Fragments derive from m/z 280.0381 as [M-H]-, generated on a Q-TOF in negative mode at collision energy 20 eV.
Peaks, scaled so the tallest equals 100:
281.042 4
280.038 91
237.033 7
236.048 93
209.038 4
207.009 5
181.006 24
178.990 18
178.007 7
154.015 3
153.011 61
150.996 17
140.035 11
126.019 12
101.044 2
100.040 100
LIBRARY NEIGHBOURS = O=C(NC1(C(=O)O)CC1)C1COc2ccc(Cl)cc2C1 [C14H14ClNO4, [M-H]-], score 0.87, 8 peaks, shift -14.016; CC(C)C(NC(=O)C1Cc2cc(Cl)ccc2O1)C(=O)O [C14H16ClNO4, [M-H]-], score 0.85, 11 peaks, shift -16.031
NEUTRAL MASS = 281.0455
CANDIDATE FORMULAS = C13H12ClNO4 (-0.4 ppm), C10H14F2NO2PS (+1.0 ppm), C7H13ClN5O3P (+3.3 ppm), C9H13FNO6P (-3.8 ppm), C14H7N3O4 (+6.1 ppm); 42 CHNOPSFCl formulas within 10 ppm
FORMULA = C13H12ClNO4
PRECURSOR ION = C13H11ClNO4-
SMILES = O=C(NC1(C(=O)O)CC1)C1Cc2cc(Cl)ccc2O1
